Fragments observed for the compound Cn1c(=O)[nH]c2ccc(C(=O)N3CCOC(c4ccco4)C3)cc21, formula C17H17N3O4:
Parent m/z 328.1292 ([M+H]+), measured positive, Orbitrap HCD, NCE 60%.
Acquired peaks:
> 30 % | 165.067 175.051 119.061 147.056
5–30 % | 95.013 198.080 92.050 148.064
≤ 5 % | 151.051 56.050 72.044
